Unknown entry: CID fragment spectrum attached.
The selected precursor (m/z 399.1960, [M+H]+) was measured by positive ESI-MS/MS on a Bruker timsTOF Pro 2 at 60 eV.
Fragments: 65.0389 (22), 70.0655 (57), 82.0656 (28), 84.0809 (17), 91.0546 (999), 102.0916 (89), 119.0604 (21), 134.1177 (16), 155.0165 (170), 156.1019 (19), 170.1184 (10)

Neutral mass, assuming [M+H]+: 399.1960 - 1.0073 = 398.1887 Da.
We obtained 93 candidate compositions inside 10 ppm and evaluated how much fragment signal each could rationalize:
C18H28FN4O3P +1.0 ppm, 100%
C17H24F2N6O3 +2.3 ppm, 100%
C19H30N2O5S +3.0 ppm, 100%
Fragment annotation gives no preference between C19H30N2O5S and C17H24F2N6O3; C19H30N2O5S is the formula (+3.0 ppm, RDBE 6).
So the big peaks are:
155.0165 C7H7O2S+, loss of C12H24N2O3
102.0916 C5H12NO+, loss of C14H19NO4S
91.0546 C7H7+, loss of C12H24N2O5S
70.0655 C4H8N+, loss of C15H23NO5S
All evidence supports C19H30N2O5S with the connectivity c1cc(C)ccc1S(=O)(=O)N1CCCC(C(=O)N(CCOC)CCOC)C1.
